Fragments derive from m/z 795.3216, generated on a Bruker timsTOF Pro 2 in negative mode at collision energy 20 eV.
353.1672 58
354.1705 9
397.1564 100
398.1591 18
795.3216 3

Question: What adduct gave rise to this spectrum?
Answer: [2M-H]-
Question: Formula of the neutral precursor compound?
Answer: C22H23FN2O4
Question: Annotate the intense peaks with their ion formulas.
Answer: 397.1564 C22H22FN2O4-; 353.1672 C21H22FN2O2-
Question: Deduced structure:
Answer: O=C(NC(C(=O)O)c1ccccc1)C1CCCN(C(=O)Cc2ccc(F)cc2)C1
Question: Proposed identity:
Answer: (2R)-2-({1-[2-(4-fluorophenyl)acetyl]piperidin-3-yl}formamido)-2-phenylacetic acid
